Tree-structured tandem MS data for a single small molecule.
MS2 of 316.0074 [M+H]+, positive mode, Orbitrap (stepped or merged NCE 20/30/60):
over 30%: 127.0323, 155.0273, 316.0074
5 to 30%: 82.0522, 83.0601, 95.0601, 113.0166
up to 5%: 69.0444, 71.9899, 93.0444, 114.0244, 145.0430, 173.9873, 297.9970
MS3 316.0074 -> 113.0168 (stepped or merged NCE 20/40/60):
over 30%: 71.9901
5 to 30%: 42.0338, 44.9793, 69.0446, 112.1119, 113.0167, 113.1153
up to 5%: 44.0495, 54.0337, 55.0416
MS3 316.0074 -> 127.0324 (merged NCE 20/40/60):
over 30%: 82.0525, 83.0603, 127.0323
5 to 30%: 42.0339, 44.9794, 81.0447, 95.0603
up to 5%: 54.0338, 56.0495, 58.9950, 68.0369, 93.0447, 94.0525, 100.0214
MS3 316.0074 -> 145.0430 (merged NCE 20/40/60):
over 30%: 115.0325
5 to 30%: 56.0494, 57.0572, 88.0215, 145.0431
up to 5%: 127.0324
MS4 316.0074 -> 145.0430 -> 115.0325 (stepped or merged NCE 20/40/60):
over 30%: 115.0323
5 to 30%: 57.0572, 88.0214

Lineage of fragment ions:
C12H12Cl2N3OS+ -(C8H7Cl2NO)-> C4H5N2S+
C12H12Cl2N3OS+ -(C7H5Cl2NO)-> C5H7N2S+
{"formula": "C12H11Cl2N3OS", "smiles": "Cn1ccnc1SCC(=O)Nc1cc(Cl)ccc1Cl"}
